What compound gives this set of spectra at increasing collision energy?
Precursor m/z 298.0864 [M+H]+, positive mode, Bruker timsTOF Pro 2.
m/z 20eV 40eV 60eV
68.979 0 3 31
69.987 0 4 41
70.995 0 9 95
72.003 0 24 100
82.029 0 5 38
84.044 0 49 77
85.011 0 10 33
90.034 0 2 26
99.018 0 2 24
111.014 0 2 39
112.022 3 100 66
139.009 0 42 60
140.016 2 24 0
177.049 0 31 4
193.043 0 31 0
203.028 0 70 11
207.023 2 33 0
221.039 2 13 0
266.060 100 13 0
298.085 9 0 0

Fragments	266.060 C11H12N3O3S+; 221.039 C10H9N2O2S+; 207.023 C9H7N2O2S+; 203.028 C10H7N2OS+; 193.043 C9H9N2OS+; 177.049 C9H9N2S+; 140.016 C6H6NOS+; 139.009 C6H5NOS+
Formula	C12H15N3O4S
Smiles	COCc1nc(C)c(C(=O)NC2CCC(=O)NC2=O)s1
